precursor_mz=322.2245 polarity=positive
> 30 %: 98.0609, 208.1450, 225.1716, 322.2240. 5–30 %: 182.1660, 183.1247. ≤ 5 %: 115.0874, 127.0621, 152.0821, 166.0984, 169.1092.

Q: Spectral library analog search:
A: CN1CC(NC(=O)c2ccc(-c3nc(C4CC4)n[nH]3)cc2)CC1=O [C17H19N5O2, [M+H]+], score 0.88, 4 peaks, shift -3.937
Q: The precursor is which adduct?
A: [M+H]+
Q: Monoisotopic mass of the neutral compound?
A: 321.2165
Q: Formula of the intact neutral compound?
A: C16H27N5O2
Q: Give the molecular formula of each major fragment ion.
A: 225.1716 C11H21N4O+, 208.1450 C11H18N3O+, 183.1247 C8H15N4O+, 182.1660 C10H20N3+, 98.0609 C5H8NO+
Q: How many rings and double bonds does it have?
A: 6
Q: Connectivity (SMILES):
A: n1cc(NC(=O)NC2CC(=O)N(C)C2)c(C(C)C)n1CC(C)C
Q: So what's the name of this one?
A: 1-[(3S)-1-methyl-5-oxopyrrolidin-3-yl]-3-[1-(2-methylpropyl)-5-(propan-2-yl)-1H-pyrazol-4-yl]urea
Q: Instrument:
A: Bruker timsTOF Pro 2
Q: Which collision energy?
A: 20 eV
Q: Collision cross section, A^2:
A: 186.8
